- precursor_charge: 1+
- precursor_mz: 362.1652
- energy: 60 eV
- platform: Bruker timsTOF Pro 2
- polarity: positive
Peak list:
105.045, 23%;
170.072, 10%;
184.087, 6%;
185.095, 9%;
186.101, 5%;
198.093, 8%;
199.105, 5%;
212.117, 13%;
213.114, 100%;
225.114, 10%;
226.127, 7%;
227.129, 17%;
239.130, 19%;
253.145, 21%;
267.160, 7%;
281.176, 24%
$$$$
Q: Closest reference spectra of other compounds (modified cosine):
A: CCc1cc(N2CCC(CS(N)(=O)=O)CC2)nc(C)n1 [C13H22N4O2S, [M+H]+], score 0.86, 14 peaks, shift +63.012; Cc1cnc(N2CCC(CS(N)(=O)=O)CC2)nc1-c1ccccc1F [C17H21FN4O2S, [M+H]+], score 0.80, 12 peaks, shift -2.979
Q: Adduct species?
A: [M+H]+
Q: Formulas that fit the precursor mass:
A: C17H23N5O2S (+1.9 ppm), C16H25ClFN3O3 (+3.0 ppm), C14H22ClF2N7 (-3.9 ppm), C12H29FN3O4PS (-5.9 ppm); 67 CHNOPSFCl formulas within 10 ppm
Q: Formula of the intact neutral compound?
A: C17H23N5O2S
Q: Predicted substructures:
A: sulfonamide; pyridine; piperidine; pyrimidine
Q: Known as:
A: {1-[6-ethyl-2-(pyridin-4-yl)pyrimidin-4-yl]piperidin-4-yl}methanesulfonamide
Q: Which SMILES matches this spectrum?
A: CCc1cc(N2CCC(CS(N)(=O)=O)CC2)nc(-c2ccncc2)n1
